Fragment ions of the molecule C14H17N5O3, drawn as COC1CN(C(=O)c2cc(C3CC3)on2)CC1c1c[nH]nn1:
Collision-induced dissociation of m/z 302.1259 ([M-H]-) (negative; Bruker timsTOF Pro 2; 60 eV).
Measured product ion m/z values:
strong (>30%): 108.046 [C6H6NO-]
medium (5-30%): 66.000 [C3NO-] 107.050 135.068 [C6H7N4-]
weak (<5%): 90.036 [C6H4N-] 91.031 [C5H3N2-] 104.039 [C6H4N2-]
